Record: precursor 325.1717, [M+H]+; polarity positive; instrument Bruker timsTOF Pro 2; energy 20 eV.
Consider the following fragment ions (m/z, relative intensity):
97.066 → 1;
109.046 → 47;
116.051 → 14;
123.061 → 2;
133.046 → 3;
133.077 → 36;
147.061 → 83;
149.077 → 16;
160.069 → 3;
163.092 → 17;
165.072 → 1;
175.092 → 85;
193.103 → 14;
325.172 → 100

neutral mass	324.1638
fragments	175.092 C12H12F+, 163.092 C11H12F+, 149.077 C10H10F+, 147.061 C10H8F+, 109.046 C7H6F+
formula	C20H21FN2O
groups	secondary amine, nitrile, benzene ring, aryl fluoride
smiles	C1(CNCc2ccc(C#N)cc2)(c2ccc(F)cc2)CCOCC1
